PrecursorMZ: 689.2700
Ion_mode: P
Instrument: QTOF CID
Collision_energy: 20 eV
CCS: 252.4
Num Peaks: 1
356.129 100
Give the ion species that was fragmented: [2M+Na]+. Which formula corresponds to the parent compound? C18H23NO3S. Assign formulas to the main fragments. 356.129 C18H23NNaO3S+. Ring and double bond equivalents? 8.
